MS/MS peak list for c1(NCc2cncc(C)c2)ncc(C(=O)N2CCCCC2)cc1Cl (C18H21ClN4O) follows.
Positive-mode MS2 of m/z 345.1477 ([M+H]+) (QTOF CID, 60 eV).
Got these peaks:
[77.0387,27] C6H5+,[78.0339,3] C5H4N+,[79.0543,25],[92.0499,7] C6H6N+,[94.0657,4] C6H8N+,[106.0657,100] C7H8N+,[107.0733,38] C7H9N+,[196.0879,4]
Collision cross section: 195.0
